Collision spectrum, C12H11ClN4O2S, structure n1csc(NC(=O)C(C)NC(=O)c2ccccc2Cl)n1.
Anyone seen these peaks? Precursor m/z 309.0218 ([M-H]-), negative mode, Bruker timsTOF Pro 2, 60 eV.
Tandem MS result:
#1 [199.037]=100
#2 [164.028]=67
#3 [149.004]=50
#4 [99.998]=44
#5 [214.061]=38
#6 [149.012]=29
#7 [95.026]=27
#8 [117.045]=25
#9 [199.043]=24
#10 [72.986]=22
#11 [160.052]=22
#12 [144.033]=19
#13 [66.010]=12
#14 [149.001]=9
#15 [149.009]=8
#16 [160.058]=7
#17 [115.030]=7
CCS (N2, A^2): 170.8
